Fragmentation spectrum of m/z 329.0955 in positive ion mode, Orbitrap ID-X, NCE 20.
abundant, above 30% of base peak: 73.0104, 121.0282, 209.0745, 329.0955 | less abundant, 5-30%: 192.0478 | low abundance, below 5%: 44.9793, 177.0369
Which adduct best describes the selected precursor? [M+H]+
Possible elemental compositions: C17H16N2O3S (+0.2 ppm), C13H19ClF2O5 (-2.1 ppm), C12H23Cl2N2O2P (+2.4 ppm), C12H11F3N6O2 (-4.1 ppm), C14H14F6O2 (-4.8 ppm); 40 CHNOPSFCl formulas within 5 ppm
Neutral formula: C17H16N2O3S
Annotated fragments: 209.0745 C10H13N2OS+; 121.0282 C7H5O2+; 73.0104 C3H5S+
Tentative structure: C1(Oc2cccc(C=NNC(=O)c3ccccc3O)c2)CSC1
